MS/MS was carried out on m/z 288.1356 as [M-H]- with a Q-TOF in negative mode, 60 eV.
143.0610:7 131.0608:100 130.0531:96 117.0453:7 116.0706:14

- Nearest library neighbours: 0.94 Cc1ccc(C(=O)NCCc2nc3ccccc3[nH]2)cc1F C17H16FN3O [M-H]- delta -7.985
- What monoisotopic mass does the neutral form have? 289.1426
- Formula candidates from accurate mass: C15H19N3O3 (+0.8 ppm), C8H19N9OS (-1.6 ppm), C13H21F2N3S (+1.6 ppm), C10H19F4N3O2 (+5.3 ppm), C9H21F2N3O5 (-7.1 ppm); 19 CHNOPSFCl formulas within 10 ppm
- What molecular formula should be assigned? C15H19N3O3
- Assign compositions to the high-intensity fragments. 143.0610 C9H7N2-, 131.0608 C8H7N2-, 116.0706 C5H10NO2-
- What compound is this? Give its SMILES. Cc1nc2ccccc2n1CC(=O)NC(C(=O)O)C(C)C
- Name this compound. (2R)-3-methyl-2-[2-(2-methyl-1H-1,3-benzodiazol-1-yl)acetamido]butanoic acid
